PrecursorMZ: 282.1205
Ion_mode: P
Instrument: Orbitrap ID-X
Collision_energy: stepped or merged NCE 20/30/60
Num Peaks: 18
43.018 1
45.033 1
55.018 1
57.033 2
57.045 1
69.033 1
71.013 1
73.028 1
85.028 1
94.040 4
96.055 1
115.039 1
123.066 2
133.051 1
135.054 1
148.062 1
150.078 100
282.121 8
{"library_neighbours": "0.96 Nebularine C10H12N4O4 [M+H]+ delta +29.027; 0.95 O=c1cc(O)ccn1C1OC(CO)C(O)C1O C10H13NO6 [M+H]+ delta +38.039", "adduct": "[M+H]+", "formula": "C11H15N5O4", "class": "Purine nucleosides", "smiles": "CNc1ncnc2c1ncn2C1OC(CO)C(O)C1O", "name": "N6-Methyladenosine"}
